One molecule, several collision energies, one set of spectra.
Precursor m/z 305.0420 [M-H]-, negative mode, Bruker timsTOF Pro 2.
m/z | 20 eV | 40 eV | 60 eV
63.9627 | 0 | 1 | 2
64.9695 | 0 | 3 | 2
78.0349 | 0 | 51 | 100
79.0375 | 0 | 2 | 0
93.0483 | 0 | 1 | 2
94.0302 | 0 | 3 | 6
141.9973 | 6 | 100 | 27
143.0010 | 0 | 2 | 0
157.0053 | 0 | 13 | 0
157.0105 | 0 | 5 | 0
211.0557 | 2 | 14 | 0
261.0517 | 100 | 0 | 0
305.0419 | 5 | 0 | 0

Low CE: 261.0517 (C10H11F2N2O2S-) most intense. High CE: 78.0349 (C5H4N-) most intense.
Top-ranked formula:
C11H12F2N2O4S
Enter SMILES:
O=C(O)c1ccc(S(=O)(=O)NCCC2CC2(F)F)cn1
